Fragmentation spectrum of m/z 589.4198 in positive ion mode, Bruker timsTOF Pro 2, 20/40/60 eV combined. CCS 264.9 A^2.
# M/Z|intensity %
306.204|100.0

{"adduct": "[2M+Na]+", "formula": "C16H29NO3"}
